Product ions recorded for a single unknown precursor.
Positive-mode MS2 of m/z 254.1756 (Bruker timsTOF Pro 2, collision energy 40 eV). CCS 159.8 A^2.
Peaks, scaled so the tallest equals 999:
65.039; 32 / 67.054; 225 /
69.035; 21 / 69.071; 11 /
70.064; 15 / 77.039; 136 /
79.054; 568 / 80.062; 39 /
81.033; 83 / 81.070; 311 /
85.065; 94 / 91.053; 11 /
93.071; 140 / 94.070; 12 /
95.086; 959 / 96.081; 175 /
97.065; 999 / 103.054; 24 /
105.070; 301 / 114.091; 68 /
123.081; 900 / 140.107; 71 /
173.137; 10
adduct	[M+H]+
formula	C14H23NO3
smiles	CC1OCCC1(O)CNC(=O)C1CC12CCCC2
